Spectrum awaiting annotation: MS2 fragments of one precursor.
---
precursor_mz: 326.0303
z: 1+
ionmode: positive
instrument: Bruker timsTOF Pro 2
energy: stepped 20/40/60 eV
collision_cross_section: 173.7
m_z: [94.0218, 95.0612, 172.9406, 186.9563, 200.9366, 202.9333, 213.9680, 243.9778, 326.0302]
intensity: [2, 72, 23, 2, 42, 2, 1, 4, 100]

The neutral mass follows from [M+H]+ as 326.0303 - 1.0073 = 325.0230 Da.
The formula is C13H13BrFN3O (+1.3 ppm, RDBE 8).
Diagnostic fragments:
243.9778 C9H8BrFNO+, loss of C4H6N2
172.9406 C6H3BrF+, loss of C7H11N3O
Fragment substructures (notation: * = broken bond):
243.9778 *CN(C)C(=O)c1cc(F)cc(Br)c1
172.9406 *c1cc(F)cc(Br)c1
Identified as CN(Cc1cnn(C)c1)C(=O)c1cc(F)cc(Br)c1 (molecular formula C13H13BrFN3O).
